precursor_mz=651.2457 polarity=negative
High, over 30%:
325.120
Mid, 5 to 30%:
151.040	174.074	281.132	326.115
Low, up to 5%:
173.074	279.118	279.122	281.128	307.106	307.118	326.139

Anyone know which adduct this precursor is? [2M-H]-
Elemental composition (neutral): C18H18N2O4
Elemental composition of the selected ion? C36H35N4O8-
Which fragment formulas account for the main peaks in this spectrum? 325.120 C18H17N2O4-, 281.128 C17H17N2O2-, 151.040 C8H7O3-
Anyone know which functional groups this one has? carboxylic acid, amide, benzene ring
SMILES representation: O=C(O)C1CC=CCC1C(=O)Nc1ccc2oc(C3CC3)nc2c1
What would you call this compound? 6-[(2-cyclopropyl-1,3-benzoxazol-5-yl)carbamoyl]cyclohex-3-ene-1-carboxylic acid
Instrument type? Bruker timsTOF Pro 2
Energy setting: 20/40/60 eV combined
Collision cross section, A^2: 259.3
